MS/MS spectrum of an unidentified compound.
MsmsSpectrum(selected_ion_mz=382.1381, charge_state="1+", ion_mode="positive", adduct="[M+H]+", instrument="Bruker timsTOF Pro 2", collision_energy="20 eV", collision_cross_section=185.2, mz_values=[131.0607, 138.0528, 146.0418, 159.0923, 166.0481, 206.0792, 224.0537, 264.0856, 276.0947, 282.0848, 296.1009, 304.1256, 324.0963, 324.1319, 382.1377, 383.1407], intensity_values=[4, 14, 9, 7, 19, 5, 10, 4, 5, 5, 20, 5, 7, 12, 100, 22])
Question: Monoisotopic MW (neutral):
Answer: 381.1300
Question: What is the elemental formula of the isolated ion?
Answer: C18H19F3N3O3+
Question: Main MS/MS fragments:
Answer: 296.1009 C14H13F3N3O+; 166.0481 C6H7F3NO+; 138.0528 C5H7F3N+
Question: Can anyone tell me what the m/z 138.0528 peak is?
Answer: C5H7F3N+
Question: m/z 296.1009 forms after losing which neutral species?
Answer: C4H6O2
Question: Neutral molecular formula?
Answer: C18H18F3N3O3
Question: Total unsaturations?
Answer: 10
Question: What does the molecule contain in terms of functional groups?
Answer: amide; benzene ring; pyrrolidine; trifluoromethyl
Question: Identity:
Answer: 1-[3-(3-phenyl-1,2,4-oxadiazol-5-yl)-3-(trifluoromethyl)pyrrolidin-1-yl]-2-(prop-2-en-1-yloxy)ethan-1-one
Question: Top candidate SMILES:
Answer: C=CCOCC(=O)N1CCC(c2nc(-c3ccccc3)no2)(C(F)(F)F)C1
